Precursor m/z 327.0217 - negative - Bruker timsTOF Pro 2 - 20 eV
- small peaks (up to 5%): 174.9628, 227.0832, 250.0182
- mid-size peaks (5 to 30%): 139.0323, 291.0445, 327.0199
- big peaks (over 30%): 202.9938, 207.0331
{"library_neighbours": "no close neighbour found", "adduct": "[M-H]-", "candidate_formulas": "C13H13ClN2O4S (+1.6 ppm), C16H6F2N2O4 (-1.8 ppm), C11H9FN4O5S (+3.7 ppm), C9H6F2N8O2S (-3.9 ppm), C10H12Cl2F2N4O2 (-4.8 ppm); 112 CHNOPSFCl formulas within 10 ppm", "formula": "C13H13ClN2O4S", "fragments": "291.0445 C13H11N2O4S-, 202.9938 C8H8ClO2S-, 174.9628 C6H4ClO2S-", "neutral_losses": "ClH (hydrogen chloride) to 291.0445", "groups": "amide, sulfone, benzene ring, aryl chloride", "smiles": "Cc1cc(NC(=O)C(C)S(=O)(=O)c2ccccc2Cl)on1"}
